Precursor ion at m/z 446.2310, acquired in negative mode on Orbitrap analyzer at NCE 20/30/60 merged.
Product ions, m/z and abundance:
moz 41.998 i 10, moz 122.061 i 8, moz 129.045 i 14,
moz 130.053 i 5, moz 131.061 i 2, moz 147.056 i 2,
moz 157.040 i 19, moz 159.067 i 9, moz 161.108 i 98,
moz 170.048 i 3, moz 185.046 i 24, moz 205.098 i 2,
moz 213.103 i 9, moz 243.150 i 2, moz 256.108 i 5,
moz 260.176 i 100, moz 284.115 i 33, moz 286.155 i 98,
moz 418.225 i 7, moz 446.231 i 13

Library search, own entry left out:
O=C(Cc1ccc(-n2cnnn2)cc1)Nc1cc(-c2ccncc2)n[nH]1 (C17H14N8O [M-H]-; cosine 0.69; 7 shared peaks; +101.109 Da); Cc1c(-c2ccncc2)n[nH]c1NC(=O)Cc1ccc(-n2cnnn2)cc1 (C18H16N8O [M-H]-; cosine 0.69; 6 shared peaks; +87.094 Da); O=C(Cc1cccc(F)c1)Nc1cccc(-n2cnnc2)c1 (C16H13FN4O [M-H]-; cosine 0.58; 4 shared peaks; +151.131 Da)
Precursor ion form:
[M-H]-
What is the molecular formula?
C24H29N7O2
Functional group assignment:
amide; aniline nitrogen; benzene ring; pyrrolidine
Please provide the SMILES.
CCCC(NC(=O)Cc1ccc(-n2cnnn2)cc1)C(=O)Nc1cccc(N2CCCC2)c1
